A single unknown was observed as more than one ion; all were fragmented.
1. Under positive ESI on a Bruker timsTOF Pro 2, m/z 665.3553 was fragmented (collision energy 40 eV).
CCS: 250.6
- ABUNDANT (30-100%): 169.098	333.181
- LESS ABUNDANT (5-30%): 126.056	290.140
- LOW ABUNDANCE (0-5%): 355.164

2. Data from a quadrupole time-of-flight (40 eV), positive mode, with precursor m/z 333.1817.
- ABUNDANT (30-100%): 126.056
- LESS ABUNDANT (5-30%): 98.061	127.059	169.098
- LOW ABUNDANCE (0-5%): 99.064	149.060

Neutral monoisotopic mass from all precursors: 332.1740 from 665.3553 as [2M+H]+, 332.1744 from 333.1817 as [M+H]+.
Formula: C18H24N2O4
Fragments: from the [2M+H]+ precursor, 333.181 C18H25N2O4+; 290.140 C16H20NO4+; 169.098 C8H13N2O2+; 126.056 C6H8NO2+
Smiles: CN1CC(C(=O)NCCOc2cccc3c2OC(C)(C)C3)CC1=O
